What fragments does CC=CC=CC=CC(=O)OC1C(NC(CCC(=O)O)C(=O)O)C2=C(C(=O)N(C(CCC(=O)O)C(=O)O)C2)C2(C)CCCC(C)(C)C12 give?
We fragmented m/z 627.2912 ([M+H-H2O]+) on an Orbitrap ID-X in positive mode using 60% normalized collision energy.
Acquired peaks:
- LARGE (>30%): 268.170; 213.128; 185.133; 93.070; 187.148
- MEDIUM (5-30%): 91.054; 143.086; 157.101
